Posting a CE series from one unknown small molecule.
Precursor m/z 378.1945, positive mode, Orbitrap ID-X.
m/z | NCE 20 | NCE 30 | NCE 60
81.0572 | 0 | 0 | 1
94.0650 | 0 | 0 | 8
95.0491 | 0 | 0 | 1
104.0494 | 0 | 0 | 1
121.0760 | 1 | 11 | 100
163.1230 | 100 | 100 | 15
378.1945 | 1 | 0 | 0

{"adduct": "[M+NH4]+", "formula": "C18H24N4O2S", "smiles": "CC(C)(c1ccccc1)c1nnc(NC(=O)N2CCCC(CO)C2)s1"}
